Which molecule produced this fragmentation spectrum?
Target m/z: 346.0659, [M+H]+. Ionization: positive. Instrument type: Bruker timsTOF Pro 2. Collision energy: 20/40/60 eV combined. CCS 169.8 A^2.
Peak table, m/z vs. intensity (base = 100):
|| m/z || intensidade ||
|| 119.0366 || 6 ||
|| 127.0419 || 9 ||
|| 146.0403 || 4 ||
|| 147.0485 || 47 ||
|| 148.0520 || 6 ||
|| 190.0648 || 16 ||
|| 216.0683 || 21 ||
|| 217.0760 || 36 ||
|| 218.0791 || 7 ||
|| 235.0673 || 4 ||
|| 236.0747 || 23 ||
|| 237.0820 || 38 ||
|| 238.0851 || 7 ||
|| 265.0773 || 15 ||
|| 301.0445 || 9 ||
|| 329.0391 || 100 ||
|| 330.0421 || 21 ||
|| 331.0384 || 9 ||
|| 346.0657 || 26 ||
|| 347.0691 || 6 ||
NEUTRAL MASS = 345.0583
PRECURSOR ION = C16H13FN3O3S+
FORMULA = C16H12FN3O3S
RDBE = 12
SMILES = NC(=O)c1ccccc1NS(=O)(=O)c1ccc(F)c2ncccc12
